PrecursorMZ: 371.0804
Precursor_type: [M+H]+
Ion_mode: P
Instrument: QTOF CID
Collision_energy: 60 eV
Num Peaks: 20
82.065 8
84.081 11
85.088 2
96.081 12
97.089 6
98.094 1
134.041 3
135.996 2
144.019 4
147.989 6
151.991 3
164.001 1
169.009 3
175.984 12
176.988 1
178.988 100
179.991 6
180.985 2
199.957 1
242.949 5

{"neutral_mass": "370.0730", "precursor_ion": "C14H19ClF3N2O2S+", "fragments": "242.949 C7H3ClF3O2S+, 97.089 C6H11N+, 96.081 C6H10N+, 84.081 C5H10N+, 82.065 C5H8N+", "diagnostic_ions": "84.081 = tetrahydropyridinium (piperidine type)", "formula": "C14H18ClF3N2O2S", "rdbe": "5", "groups": "secondary amine; sulfonamide; benzene ring; piperidine; trifluoromethyl; aryl chloride", "smiles": "CNCC1CCN(S(=O)(=O)c2ccc(Cl)cc2C(F)(F)F)CC1"}
